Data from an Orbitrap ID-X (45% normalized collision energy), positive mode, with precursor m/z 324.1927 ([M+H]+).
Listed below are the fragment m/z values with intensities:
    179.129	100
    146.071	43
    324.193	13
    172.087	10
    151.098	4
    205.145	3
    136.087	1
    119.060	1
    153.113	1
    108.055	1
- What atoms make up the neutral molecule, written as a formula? C17H21N7
- Propose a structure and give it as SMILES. CCNc1cc(C)nc(N2CCN(c3cc(C#N)ccn3)CC2)n1
